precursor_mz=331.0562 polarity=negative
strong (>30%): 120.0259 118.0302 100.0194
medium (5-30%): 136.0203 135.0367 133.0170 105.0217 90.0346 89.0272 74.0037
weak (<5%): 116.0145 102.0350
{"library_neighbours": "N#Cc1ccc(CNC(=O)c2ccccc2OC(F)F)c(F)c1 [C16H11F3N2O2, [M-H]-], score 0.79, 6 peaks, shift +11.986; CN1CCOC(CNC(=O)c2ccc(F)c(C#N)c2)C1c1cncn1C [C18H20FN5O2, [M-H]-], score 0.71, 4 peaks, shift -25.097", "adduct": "[M-H]-", "candidate_formulas": "C10H21ClN2O4S2 (+1.1 ppm), C16H13FN2O3S (+1.2 ppm), C14H18FO4PS (-3.8 ppm), C9H18Cl2N4O5 (-5.9 ppm), C15H16Cl2F2N2 (-7.2 ppm); 100 CHNOPSFCl formulas within 10 ppm", "formula": "C16H13FN2O3S", "smiles": "N#Cc1ccc(S(=O)(=O)NC2c3ccccc3CC2O)c(F)c1", "name": "4-cyano-2-fluoro-N-(2-hydroxy-2,3-dihydro-1H-inden-1-yl)benzene-1-sulfonamide", "instrument": "Bruker timsTOF Pro 2", "collision_energy": "60 eV", "ccs": "170.3"}
